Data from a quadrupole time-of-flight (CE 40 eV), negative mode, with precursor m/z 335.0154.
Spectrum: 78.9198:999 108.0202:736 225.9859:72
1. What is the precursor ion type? [M-H]-
2. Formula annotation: C13H13BrN4O2
3. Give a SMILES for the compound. CC1CN(C(=O)Cn2ccnn2)c2cc(Br)ccc2O1
